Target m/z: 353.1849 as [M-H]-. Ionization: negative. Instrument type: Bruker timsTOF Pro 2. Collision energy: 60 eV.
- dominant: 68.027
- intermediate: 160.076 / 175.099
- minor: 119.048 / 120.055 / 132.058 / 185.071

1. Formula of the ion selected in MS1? C17H21N8O-
2. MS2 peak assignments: 175.099 C9H11N4-; 68.027 C2H2N3-
3. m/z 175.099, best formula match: C9H11N4-
4. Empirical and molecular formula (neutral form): C17H22N8O
5. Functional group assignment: amide; pyrrolidine; pyrazole
6. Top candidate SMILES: C1CCC(Cn2cncn2)N1C(=O)c1cc(-c2c(C)nn(C)c2C)n[nH]1
